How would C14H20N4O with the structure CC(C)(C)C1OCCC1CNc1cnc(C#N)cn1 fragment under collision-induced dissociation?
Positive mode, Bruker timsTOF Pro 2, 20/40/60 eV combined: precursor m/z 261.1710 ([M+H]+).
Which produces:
77.0136[12] [C4HN2+];79.0287[5] [C4H3N2+];81.0699[3] [C6H9+];
97.1017[3] [C7H13+];104.0244[15] [C5H2N3+];106.0402[22] [C5H4N3+];
123.1174[3] [C9H15+];133.0514[100] [C6H5N4+];261.1721[12] [C14H21N4O+]
CCS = 163.2
